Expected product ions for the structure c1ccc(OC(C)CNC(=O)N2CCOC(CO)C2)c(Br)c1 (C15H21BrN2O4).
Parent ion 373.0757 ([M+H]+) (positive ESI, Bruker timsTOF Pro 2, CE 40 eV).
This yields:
- INTENSE: 100.0765 [C5H10NO+] / 118.0872 [C5H12NO2+] / 144.0665 [C6H10NO3+] / 201.1242 [C9H17N2O3+]
- MODERATE: 70.0304 [C3H4NO+] / 74.0615 [C3H8NO+] / 82.0663 [C5H8N+] / 88.0403 [C3H6NO2+] / 114.0550 [C5H8NO2+]
- FAINT: 86.0610 [C4H8NO+] / 88.0771 [C4H10NO+] / 98.0609 [C5H8NO+]
